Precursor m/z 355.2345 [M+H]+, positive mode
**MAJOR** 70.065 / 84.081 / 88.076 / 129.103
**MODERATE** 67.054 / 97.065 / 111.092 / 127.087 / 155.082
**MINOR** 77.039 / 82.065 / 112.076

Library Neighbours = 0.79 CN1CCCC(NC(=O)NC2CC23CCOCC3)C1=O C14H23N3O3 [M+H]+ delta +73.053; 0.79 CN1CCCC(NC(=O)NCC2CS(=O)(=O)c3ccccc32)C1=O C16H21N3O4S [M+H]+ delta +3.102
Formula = C17H30N4O4
Fragments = 129.103 C6H13N2O+, 111.092 C6H11N2+, 88.076 C4H10NO+, 84.081 C5H10N+, 70.065 C4H8N+
Name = 3-(1-methyl-2-oxopiperidin-3-yl)-1-{[4-(morpholin-4-yl)oxan-4-yl]methyl}urea
Smiles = C1COCCC1(CNC(=O)NC1CCCN(C)C1=O)N1CCOCC1
Instrument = Bruker timsTOF Pro 2
Collision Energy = 60 eV
Ccs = 182.8
